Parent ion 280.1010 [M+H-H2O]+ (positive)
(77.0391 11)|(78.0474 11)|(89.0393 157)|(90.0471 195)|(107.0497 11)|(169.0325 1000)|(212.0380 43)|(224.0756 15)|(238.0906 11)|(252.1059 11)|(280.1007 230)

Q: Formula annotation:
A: C14H19NO4S
Q: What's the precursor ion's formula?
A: C14H18NO3S+
Q: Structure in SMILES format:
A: CC(O)(C(=O)NCc1cccc(S(C)(=O)=O)c1)C1CC1
Q: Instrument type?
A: Bruker timsTOF Pro 2
Q: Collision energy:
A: 20/40/60 eV combined
Q: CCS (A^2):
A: 165.0
